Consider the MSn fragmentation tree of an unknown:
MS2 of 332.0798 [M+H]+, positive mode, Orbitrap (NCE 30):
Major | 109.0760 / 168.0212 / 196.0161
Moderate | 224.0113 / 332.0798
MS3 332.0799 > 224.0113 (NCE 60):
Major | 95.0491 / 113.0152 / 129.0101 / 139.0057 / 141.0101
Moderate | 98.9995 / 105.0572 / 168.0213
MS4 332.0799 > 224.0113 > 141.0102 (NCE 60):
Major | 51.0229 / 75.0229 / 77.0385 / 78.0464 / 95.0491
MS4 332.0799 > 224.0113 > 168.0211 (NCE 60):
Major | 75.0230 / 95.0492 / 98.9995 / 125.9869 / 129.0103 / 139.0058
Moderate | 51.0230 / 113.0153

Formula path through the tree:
C16H15ClN3O3+ -(C6H8N2)-> C10H7ClNO3+ -(C3HNO2)-> C7H6ClO+
C16H15ClN3O3+ -(C6H8N2)-> C10H7ClNO3+ -(C2O2)-> C8H7ClNO+
1. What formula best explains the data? C16H14ClN3O3
2. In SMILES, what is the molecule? C(=O)(CN1C(=O)COc2ccc(Cl)cc21)Nc1cnccc1C
3. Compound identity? 2-(6-chloro-3-oxo-2,3-dihydro-4H-1,4-benzoxazin-4-yl)-N-(4-methylpyridin-3-yl)acetamide
